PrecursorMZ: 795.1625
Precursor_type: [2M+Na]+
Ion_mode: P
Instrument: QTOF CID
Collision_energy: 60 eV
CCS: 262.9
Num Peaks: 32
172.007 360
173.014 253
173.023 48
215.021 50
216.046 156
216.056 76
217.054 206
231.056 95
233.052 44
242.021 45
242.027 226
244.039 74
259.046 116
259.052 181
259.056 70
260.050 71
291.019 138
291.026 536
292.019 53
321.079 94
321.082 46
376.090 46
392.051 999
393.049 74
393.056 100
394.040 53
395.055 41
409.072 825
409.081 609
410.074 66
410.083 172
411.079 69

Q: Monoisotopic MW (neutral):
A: 386.0871
Q: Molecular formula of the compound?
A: C18H18N4O2S2
Q: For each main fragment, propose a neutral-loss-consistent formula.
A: 216.046 C10H11NNaOS+, 173.014 C7H6N2NaS+
Q: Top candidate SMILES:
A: CC(Sc1nc2ccccc2[nH]1)C(=O)Nc1sc2c(c1C(N)=O)CCC2
